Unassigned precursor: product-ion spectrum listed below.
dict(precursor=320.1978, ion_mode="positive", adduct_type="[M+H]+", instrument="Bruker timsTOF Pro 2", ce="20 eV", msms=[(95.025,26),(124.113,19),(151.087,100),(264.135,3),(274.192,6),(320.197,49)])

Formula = C17H25N3O3
Smiles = c1(C(=O)N2C(C(=O)O)CC3CCCCC32)cnn(C(C)(C)C)c1
Name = 1-(1-tert-butyl-1H-pyrazole-4-carbonyl)-octahydro-1H-indole-2-carboxylic acid
